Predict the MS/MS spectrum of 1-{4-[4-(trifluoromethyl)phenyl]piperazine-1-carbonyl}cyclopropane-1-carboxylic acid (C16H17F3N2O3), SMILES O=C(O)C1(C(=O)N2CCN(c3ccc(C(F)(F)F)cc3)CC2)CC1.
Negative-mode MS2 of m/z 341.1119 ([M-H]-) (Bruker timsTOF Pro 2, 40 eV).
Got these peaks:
**S (over 30%)** 110.062, 166.048, 186.054
**M (5 to 30%)** 83.051, 146.041, 160.038, 228.063, 229.095
CCS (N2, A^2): 181.4
